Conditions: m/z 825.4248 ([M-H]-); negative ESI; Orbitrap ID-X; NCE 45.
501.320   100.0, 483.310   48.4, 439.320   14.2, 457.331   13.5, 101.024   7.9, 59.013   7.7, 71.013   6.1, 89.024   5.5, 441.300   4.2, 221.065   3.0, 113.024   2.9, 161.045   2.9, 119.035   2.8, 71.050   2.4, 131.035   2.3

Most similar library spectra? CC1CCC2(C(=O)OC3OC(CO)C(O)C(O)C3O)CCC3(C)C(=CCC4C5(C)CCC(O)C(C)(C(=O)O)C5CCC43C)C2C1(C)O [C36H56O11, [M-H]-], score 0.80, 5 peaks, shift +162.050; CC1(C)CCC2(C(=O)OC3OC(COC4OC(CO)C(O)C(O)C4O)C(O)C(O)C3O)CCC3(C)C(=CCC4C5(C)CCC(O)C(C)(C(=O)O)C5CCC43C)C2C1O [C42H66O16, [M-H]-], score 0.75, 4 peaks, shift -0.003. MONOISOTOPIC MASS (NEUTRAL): 826.4351. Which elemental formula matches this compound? C42H66O16. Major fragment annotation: 501.320 C30H45O6-, 483.310 C30H43O5-, 457.331 C29H45O4-, 439.320 C29H43O3-, 101.024 C4H5O3-, 89.024 C3H5O3-, 71.013 C3H3O2-, 59.013 C2H3O2-. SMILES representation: CC1CCC2(C(=O)OC3OC(COC4OC(CO)C(O)C(O)C4O)C(O)C(O)C3O)CCC3(C)C(=CCC4C5(C)CCC(O)C(C)(C(=O)O)C5CCC43C)C2C1(C)O.
